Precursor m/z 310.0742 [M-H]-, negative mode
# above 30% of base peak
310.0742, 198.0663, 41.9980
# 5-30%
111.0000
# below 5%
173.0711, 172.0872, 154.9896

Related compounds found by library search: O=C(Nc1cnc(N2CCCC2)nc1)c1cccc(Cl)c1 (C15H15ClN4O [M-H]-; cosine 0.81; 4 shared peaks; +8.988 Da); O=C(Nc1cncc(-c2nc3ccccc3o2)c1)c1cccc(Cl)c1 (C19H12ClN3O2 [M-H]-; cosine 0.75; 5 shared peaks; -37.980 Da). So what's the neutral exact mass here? 311.0825. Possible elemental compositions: C15H18FNOS2 (+0.3 ppm), C8H15F5N3O2P (-2.3 ppm), C16H14N3O2P (-2.9 ppm), C9H15ClF5N3O (-2.9 ppm), C17H14ClN3O (-3.4 ppm); 28 CHNOPSFCl formulas within 5 ppm. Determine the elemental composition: C17H14ClN3O. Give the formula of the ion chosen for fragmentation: C17H13ClN3O-. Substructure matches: amide, benzene ring, aryl chloride. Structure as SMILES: Cc1nc2ccc(NC(=O)c3ccc(Cl)cc3)cc2nc1C. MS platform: Orbitrap ID-X. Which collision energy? NCE 45.
